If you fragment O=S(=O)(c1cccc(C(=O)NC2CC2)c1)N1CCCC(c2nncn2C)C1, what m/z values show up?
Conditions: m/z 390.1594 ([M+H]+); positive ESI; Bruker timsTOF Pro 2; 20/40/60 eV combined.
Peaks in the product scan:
[77.039,6],
[84.056,6],
[93.034,4],
[104.026,3],
[105.034,26],
[110.072,14],
[121.029,24],
[134.072,4],
[136.087,8],
[150.103,4],
[153.001,4],
[165.114,12],
[168.996,13],
[285.135,7],
[333.102,45],
[372.149,9],
[390.160,100]
CCS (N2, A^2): 190.3
